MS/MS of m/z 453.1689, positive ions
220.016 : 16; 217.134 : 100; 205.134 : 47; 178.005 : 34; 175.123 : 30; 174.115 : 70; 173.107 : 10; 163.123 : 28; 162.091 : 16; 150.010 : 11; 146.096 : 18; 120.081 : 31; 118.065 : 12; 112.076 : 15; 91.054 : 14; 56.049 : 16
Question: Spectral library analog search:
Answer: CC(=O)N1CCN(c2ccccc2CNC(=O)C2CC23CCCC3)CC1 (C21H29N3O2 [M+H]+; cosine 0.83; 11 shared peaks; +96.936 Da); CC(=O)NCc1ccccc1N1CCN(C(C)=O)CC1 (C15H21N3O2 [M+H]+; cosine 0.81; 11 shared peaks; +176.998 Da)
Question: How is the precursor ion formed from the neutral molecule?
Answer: [M+H]+
Question: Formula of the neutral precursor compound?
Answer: C24H25ClN4O3
Question: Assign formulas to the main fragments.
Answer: 217.134 C13H17N2O+, 205.134 C12H17N2O+, 174.115 C11H14N2+
Question: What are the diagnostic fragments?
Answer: 91.054 = benzyl/tropylium
Question: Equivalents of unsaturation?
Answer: 14
Question: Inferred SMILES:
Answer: CC(=O)N1CCN(c2ccccc2CNC(=O)c2c(-c3ccccc3Cl)noc2C)CC1
Question: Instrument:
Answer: Orbitrap ID-X, MSn scans merged into one pseudo-MS2
Question: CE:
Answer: stepped or merged NCE 20/30/40/60
